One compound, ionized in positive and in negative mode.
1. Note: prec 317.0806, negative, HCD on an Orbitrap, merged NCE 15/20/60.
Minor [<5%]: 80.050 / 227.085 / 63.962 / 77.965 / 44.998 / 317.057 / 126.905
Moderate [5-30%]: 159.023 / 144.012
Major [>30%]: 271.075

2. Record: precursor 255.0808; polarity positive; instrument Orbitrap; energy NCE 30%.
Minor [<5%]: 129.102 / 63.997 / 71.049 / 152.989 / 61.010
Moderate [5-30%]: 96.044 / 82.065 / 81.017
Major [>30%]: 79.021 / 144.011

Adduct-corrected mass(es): 272.0824 from 317.0806 as [M+HCOO]-, 272.0841 from 255.0808 as [M+H-H2O]+.
1. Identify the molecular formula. C11H16N2O4S
2. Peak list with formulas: from the [M+HCOO]- precursor, 271.075 C11H15N2O4S-, 227.085 C10H15N2O2S-, 159.023 C5H7N2O2S-, 144.012 C5H6NO2S-, 80.050 C5H6N-
3. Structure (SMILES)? C1CC(C(=O)O)CCN1S(=O)(=O)c1ccn(C)c1
